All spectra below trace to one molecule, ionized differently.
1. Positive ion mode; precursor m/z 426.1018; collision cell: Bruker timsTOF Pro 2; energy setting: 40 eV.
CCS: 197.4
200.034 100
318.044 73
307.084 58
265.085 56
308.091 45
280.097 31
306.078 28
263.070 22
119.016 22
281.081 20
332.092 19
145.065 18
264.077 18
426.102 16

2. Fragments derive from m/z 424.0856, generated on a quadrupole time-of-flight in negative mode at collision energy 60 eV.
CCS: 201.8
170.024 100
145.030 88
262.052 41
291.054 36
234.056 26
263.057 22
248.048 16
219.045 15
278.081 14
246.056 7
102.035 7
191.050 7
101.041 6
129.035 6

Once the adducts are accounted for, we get 425.0945 from 426.1018 as [M+H]+, 425.0929 from 424.0856 as [M-H]-.
Formula	C22H19NO6S
Fragments	from the [M-H]- precursor, 291.054 C17H9NO4-, 262.052 C16H8NO3-, 234.056 C15H8NO2-, 170.024 C10H4NO2-, 145.030 C9H5O2-
Smiles	c1c(OC)cccc1C1c2c(oc3ccccc3c2=O)C(=O)N1C1CCS(=O)(=O)C1
